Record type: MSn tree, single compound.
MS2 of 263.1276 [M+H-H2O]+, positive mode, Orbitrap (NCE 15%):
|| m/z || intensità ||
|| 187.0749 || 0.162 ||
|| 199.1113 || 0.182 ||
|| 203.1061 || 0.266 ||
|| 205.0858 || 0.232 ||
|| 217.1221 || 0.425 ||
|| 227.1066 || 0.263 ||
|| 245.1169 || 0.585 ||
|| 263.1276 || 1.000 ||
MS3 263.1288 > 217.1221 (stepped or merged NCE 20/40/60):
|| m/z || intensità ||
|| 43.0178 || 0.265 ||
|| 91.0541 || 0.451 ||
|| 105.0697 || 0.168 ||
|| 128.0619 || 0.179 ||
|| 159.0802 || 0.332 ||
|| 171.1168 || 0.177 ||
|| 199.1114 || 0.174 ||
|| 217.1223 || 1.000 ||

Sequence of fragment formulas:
C15H19O4+ -(CH2O2)-> C14H17O2+
{"formula": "C15H20O5", "class": "Lipids and lipid-like molecules / Prenol lipids", "smiles": "C1CC(C)C2CCC3(C)OOC24C(OC(=O)C(=C)C14)O3", "name": "Artemisitene", "main_family": "Asteraceae"}
